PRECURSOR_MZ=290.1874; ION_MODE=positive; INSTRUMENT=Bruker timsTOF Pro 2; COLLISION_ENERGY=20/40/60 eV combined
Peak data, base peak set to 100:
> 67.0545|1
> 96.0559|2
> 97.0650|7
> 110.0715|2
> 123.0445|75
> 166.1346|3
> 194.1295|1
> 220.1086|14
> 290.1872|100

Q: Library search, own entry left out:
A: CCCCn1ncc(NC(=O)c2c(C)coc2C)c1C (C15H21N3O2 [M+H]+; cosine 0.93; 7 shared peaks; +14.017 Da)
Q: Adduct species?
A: [M+H]+
Q: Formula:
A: C16H23N3O2
Q: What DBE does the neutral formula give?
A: 7
Q: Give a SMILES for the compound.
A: Cc1coc(C)c1C(=O)Nc1cnn(CCC(C)C)c1C
